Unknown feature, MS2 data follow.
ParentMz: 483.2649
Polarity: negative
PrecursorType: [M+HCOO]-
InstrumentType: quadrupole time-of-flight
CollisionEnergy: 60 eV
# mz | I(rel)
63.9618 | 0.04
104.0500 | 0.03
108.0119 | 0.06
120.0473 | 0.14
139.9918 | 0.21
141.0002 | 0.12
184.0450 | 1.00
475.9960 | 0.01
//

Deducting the [M+HCOO]- adduct from the precursor gives 483.2649 - 44.9982 = 438.2667 Da.
Mass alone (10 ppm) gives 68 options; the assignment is C22H38N4O3S, error +0.5 ppm, RDBE 6.
The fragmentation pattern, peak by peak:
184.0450 C8H10NO2S-, loss of C15H29N3O3
141.0002 C6H5O2S-, loss of C17H34N4O3
108.0119 C2H6NO2S-, loss of C21H33N3O3
63.9618 O2S-, loss of C23H39N4O3
Thus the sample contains 3-[2-(3,5-dimethylpiperidin-1-yl)-2-methylpropyl]-1-{1-[4-(dimethylsulfamoyl)phenyl]ethyl}urea (C22H38N4O3S), drawn as c1cc(C(C)NC(=O)NCC(C)(C)N2CC(C)CC(C)C2)ccc1S(=O)(=O)N(C)C.
